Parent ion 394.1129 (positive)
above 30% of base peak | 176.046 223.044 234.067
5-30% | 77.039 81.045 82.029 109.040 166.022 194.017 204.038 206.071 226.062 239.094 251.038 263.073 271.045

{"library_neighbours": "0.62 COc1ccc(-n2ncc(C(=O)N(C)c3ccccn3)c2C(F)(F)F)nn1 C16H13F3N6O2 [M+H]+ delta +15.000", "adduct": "[M+H]+", "formula": "C17H14F3N5O3", "fragments": "251.038 C10H5F2N4O2+; 109.040 C5H5N2O+; 81.045 C4H5N2+", "diagnostic_ions": "77.039 = phenyl", "smiles": "FC(F)(F)c1c(C(=O)Nc2cc(C)ccc2O)cnn1-c1ccc(OC)nn1", "name": "N-(2-hydroxy-5-methylphenyl)-1-(6-methoxypyridazin-3-yl)-5-(trifluoromethyl)-1H-pyrazole-4-carboxamide", "instrument": "Bruker timsTOF Pro 2", "collision_energy": "60 eV", "ccs": "187.9"}
